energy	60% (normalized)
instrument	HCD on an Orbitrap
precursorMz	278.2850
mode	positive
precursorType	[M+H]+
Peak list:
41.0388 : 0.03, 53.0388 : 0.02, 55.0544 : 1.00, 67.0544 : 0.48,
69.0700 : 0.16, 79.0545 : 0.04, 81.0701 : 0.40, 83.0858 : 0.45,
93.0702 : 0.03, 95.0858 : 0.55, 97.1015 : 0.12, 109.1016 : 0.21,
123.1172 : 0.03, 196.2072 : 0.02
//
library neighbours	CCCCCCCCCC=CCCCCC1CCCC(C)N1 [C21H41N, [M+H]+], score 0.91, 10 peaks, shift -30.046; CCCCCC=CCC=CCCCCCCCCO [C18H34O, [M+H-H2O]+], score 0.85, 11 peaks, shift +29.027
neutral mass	277.2770
formula	C19H35N
fragments	95.0858 C7H11+, 67.0544 C5H7+, 55.0544 C4H7+
smiles	C1CCC(C(CC2CCCCN2)C2CCCCC2)CC1
name	Perhexiline
